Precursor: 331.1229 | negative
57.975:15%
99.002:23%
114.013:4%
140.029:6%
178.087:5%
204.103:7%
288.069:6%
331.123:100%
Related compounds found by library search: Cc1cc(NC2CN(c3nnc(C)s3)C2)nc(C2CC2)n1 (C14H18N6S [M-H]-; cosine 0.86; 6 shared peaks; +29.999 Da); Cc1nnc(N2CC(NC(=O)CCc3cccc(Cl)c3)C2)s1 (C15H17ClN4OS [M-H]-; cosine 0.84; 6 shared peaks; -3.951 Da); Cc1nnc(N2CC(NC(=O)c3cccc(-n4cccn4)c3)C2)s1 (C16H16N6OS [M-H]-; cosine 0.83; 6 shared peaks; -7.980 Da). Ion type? [M-H]-. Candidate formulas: C16H20N4O2S (-1.6 ppm), C13H18F2N4O4 (+1.7 ppm), C9H17FN10OS (+3.1 ppm), C13H26F2O3S2 (+3.1 ppm), C9H20N10S2 (-3.6 ppm); 29 CHNOPSFCl formulas within 5 ppm. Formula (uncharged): C16H20N4O2S. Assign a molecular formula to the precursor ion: C16H19N4O2S-. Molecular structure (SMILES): C(C)(C)Oc1ccc(C(=O)NC2CN(c3nnc(C)s3)C2)cc1. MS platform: Orbitrap ID-X. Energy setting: NCE 20.
